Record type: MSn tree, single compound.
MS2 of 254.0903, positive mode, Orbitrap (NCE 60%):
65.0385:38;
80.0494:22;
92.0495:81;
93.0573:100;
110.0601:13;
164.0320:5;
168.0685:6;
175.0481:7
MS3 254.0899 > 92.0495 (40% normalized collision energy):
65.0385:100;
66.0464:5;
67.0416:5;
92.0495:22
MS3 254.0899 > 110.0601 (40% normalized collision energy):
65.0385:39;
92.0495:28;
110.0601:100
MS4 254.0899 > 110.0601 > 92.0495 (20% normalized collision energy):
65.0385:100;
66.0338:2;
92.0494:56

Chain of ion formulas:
C12H11F3N3+ -(C6H5F3N2)-> C6H6N+
{"adduct": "[M+H]+", "formula": "C12H10F3N3", "smiles": "FC(F)(F)c1ccnc(NCc2cccnc2)c1"}
